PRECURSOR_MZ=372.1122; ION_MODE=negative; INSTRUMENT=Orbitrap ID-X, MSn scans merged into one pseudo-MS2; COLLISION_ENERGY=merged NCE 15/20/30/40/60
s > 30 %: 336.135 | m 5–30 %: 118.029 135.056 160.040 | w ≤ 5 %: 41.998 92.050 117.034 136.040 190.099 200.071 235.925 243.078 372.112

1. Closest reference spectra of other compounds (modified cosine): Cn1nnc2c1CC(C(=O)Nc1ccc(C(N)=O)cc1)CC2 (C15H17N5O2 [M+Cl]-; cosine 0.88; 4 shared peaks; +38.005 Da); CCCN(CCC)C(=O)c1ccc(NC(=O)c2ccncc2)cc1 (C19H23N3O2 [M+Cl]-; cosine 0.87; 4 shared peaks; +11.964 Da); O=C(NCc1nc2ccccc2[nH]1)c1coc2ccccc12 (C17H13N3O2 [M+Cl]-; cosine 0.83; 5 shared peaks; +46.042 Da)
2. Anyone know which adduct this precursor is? [M+Cl]-
3. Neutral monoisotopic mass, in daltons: 337.1426
4. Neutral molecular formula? C19H19N3O3
5. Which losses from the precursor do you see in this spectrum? ClH (hydrogen chloride) to 336.135
6. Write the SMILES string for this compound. Cc1ccc(C(=O)NCCCNc2cc(=O)oc3ccccc23)cn1
